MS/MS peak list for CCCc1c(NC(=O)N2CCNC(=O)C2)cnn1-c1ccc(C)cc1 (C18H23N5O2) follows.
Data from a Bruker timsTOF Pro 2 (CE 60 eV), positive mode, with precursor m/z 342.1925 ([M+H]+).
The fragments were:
91.055 | 592 <C7H7+>
118.066 | 384
130.063 | 711 <C4H8N3O2+>
131.073 | 351
145.077 | 606
157.077 | 886 <C10H9N2+>
158.048 | 404 <C7H4N5+>
158.086 | 679 <C10H10N2+>
169.077 | 528 <C11H9N2+>
170.074 | 619 <C10H8N3+>
171.086 | 555
183.092 | 408 <C12H11N2+>
184.090 | 977
185.100 | 441
200.083 | 633 <C11H10N3O+>
213.090 | 1000
Ion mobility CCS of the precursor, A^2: 188.5
